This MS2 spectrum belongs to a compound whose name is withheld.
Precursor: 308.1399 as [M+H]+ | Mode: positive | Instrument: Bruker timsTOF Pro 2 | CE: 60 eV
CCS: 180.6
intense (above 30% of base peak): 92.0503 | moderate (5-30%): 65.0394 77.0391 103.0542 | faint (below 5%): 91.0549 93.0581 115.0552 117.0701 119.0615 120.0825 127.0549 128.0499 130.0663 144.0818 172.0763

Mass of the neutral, [M+H]+ basis: 308.1399 - 1.0073 = 307.1326 Da
Accurate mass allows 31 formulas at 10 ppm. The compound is C18H17N3O2 (+1.8 ppm, 12 rings plus double bonds).
Fragment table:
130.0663 C9H8N+, loss of C9H10N2O2
119.0615 C7H7N2+, loss of C11H11NO2
103.0542 C8H7+, loss of C10H11N3O2
92.0503 C6H6N+, loss of C12H12N2O2
77.0391 C6H5+, loss of C12H13N3O2; phenyl
The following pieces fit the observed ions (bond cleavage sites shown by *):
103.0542 *c1ccccc1CC
92.0503 *Nc1ccccc1*
77.0391 *c1ccccc1*
Formula C18H17N3O2 - structure n1cc(C(=O)Nc2ccccc2CC)c(=O)n2cc(C)ccc12.
